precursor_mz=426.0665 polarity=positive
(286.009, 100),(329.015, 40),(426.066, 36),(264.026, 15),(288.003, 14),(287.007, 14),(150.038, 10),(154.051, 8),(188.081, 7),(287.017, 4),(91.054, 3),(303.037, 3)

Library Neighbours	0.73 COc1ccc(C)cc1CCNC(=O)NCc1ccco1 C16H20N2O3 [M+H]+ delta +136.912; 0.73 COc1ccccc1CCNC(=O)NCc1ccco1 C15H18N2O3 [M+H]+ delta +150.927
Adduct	[M+Na]+
Candidate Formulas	C17H17N5O3S2 (0.0 ppm), C16H25Cl2F2NS2 (-0.2 ppm), C10H19F5N3O4PS (+4.7 ppm), C15H16F3N5OS2 (+6.1 ppm), C14H19ClN5O5P (-9.8 ppm); 205 CHNOPSFCl formulas within 10 ppm
Formula	C17H17N5O3S2
Smiles	Cc1ccc(Nc2nnc(SCC(=O)NC(=O)NCc3ccco3)s2)cc1
Name	1-[(furan-2-yl)methyl]-3-[2-({5-[(4-methylphenyl)amino]-1,3,4-thiadiazol-2-yl}sulfanyl)acetyl]urea
Instrument	Bruker timsTOF Pro 2
Collision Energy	20/40/60 eV combined
Ccs	193.4
